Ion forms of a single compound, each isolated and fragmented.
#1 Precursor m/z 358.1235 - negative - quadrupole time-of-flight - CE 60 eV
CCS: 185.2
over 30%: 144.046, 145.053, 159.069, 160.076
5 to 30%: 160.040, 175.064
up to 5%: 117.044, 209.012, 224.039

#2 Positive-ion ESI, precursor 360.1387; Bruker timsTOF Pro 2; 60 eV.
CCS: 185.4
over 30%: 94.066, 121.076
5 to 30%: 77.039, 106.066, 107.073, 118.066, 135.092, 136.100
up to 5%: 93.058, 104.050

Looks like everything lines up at 359.1308 from 358.1235 as [M-H]-, 359.1314 from 360.1387 as [M+H]+ neutral.
{"formula": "C18H21N3O3S", "fragments": "from the [M-H]- precursor, 224.039 C10H10NO3S-; 160.076 C10H10NO-; 159.069 C10H9NO-; 145.053 C9H7NO-; 144.046 C9H6NO-", "name": "N-[2-(dimethylamino)phenyl]-3,3-dimethyl-2-oxo-2,3-dihydro-1H-indole-5-sulfonamide", "smiles": "CN(C)c1ccccc1NS(=O)(=O)c1ccc2c(c1)C(C)(C)C(=O)N2"}
